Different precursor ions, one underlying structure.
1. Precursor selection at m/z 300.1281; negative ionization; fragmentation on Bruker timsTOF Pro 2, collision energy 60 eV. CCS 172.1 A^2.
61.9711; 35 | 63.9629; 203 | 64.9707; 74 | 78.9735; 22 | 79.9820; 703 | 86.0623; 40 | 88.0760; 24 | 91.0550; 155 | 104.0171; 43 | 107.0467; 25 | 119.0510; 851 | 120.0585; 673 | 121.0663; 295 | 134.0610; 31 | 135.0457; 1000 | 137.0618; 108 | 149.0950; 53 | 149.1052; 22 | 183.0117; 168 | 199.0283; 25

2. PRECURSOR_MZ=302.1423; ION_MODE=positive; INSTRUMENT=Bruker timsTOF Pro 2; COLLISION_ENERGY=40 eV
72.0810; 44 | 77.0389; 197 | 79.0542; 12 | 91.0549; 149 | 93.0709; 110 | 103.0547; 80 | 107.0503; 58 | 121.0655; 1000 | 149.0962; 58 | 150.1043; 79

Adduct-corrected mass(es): 301.1354 from 300.1281 as [M-H]-; 301.1350 from 302.1423 as [M+H]+.
Elemental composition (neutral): C14H23NO4S
Assigned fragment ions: from the [M-H]- precursor, 121.0663 C8H9O-, 120.0585 C8H8O-, 119.0510 C8H7O-, 79.9820 H2NO2S-, 63.9629 O2S-
Report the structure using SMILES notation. CCOc1cc(S(=O)(=O)NC(CC)CO)c(C)cc1C
Annotated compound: 5-ethoxy-N-(1-hydroxybutan-2-yl)-2,4-dimethylbenzene-1-sulfonamide
